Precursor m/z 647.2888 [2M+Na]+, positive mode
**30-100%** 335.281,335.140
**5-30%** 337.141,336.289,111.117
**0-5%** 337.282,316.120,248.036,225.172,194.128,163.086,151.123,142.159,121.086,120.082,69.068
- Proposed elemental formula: C15H24N2O3S
- What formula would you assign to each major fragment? 335.140 C15H24N2NaO3S+; 248.036 C10H11NNaO3S+
- Any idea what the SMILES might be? CCC(C)(C)NC(=O)NC(CS(C)(=O)=O)c1ccccc1
- Instrument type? Bruker timsTOF Pro 2
- Energy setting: stepped 20/40/60 eV
- Collision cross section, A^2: 255.0
